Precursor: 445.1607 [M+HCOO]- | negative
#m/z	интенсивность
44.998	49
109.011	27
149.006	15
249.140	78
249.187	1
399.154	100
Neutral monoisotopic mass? 400.1621. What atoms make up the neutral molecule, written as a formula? C22H25FN2O2S. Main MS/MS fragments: 399.154 C22H24FN2O2S-; 109.011 C6H5S-. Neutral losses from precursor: CH2O2 (formic acid from the adduct) to 399.154. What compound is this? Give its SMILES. c1ccc(F)cc1CNC(=O)C1(C)CCCN(C(=O)CSc2ccccc2)C1. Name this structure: N-[(3-FLUOROPHENYL)METHYL]-3-METHYL-1-[2-(PHENYLSULFANYL)ACETYL]PIPERIDINE-3-CARBOXAMIDE. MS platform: Orbitrap ID-X. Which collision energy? 20% (normalized).
